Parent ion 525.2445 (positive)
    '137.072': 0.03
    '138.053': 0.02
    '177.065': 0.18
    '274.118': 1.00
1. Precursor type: [2M+Na]+
2. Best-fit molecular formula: C12H17N3O3
3. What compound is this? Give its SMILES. C1CCC(C(=O)O)N1C(=O)CCc1ccn(C)n1
4. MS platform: Bruker timsTOF Pro 2
5. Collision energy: 40 eV
6. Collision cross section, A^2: 211.6
